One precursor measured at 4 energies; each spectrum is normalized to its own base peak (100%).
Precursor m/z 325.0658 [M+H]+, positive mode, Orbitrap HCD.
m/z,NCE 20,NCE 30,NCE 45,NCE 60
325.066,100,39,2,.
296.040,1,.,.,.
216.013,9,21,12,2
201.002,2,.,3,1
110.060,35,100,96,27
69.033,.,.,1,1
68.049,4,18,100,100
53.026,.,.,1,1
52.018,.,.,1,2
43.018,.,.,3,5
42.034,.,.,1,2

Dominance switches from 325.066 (C13H18BrN4O+) to 68.049 (C4H6N+) across the collision energy range.
1. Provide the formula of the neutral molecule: C13H17BrN4O
2. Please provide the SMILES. Cc1noc(C)c1CN1CC(Cn2cc(Br)cn2)C1
